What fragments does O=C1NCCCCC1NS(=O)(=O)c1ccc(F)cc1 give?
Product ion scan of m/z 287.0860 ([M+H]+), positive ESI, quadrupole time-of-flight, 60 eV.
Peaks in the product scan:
73.008;3 [C6H+] 74.016;16 75.024;36 82.066;6 [C5H8N+] 84.082;35 [C5H10N+] 94.996;4 95.030;100 [C6H4F+] 115.002;21 [C5H4FS+] 123.035;4 142.997;8 [C6H4FOS+]
CCS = 161.3
